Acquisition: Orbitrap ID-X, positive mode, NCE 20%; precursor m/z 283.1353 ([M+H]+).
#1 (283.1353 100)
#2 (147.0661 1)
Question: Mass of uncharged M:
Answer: 282.1281
Question: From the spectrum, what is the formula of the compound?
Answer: C16H15FN4
Question: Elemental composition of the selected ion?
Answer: C16H16FN4+
Question: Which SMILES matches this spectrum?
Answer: Fc1ccccc1C1CCN(c2ncnc3[nH]ccc23)C1
